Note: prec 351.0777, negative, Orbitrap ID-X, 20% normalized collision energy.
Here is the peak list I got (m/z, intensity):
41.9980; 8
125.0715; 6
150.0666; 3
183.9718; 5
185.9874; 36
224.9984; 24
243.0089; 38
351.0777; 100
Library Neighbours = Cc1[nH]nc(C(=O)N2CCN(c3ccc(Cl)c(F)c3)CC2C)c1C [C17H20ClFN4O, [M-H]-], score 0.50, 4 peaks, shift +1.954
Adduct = [M-H]-
Formula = C16H18Cl2N4O
Groups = amide; aniline nitrogen; benzene ring; pyrazole; aryl chloride
Smiles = Cc1cc(C(=O)N2CCCN(c3ccc(Cl)c(Cl)c3)CC2)n[nH]1
Name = 1-(3,4-dichlorophenyl)-4-(3-methyl-1H-pyrazole-5-carbonyl)-1,4-diazepane
